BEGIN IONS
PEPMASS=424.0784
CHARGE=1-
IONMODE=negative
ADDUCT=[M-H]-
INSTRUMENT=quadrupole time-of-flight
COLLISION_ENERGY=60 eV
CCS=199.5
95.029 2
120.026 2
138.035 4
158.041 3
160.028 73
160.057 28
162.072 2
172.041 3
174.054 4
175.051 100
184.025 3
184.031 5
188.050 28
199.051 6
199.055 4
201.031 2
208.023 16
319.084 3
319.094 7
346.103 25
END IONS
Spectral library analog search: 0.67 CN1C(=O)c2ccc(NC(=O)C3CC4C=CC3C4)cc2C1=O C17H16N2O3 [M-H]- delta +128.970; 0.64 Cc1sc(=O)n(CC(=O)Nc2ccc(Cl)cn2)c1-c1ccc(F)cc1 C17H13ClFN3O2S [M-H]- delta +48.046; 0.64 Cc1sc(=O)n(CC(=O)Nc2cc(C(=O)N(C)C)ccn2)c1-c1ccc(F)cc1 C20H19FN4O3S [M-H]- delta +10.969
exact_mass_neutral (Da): 425.0846
What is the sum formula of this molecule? C21H16FN3O4S
Determine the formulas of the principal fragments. 199.051 C11H7N2O2-; 175.051 C9H7N2O2-; 160.028 C8H4N2O2-
Output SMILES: Cc1sc(=O)n(CC(=O)Nc2ccc3c(c2)C(=O)N(C)C3=O)c1-c1ccc(F)cc1
